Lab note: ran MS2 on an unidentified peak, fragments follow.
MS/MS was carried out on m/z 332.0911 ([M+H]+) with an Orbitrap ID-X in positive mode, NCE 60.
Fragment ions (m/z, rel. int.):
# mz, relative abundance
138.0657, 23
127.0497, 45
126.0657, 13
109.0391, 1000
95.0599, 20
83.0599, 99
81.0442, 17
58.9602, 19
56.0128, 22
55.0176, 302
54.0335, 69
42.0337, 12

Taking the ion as [M+H]+, the neutral mass is 332.0911 - 1.0073 = 331.0838 Da.
37 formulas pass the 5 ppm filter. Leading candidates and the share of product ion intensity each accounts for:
C12H17N3O6S +0.1 ppm, 99%
C15H14ClN5O2 +0.7 ppm, 99%
C10H11F2N7O4 -0.7 ppm, 99%
Candidates C15H14ClN5O2 and C12H17N3O6S explain the spectrum equally; C15H14ClN5O2 is correct (+0.7 ppm, RDBE 11).
Explained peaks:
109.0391 C5H5N2O+, loss of C10H10ClN3O
83.0599 C4H7N2+, loss of C11H8ClN3O2
55.0176 C3H3O+, loss of C12H12ClN5O
54.0335 C3H4N+, loss of C12H11ClN4O2
Rough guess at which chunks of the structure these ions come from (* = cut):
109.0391 *C(=O)c1ccnn1C
83.0599 *c1ccnn1C
These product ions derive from Cn1nccc1C(=O)NCCc1nc(-c2cccc(Cl)c2)no1, molecular formula C15H14ClN5O2.
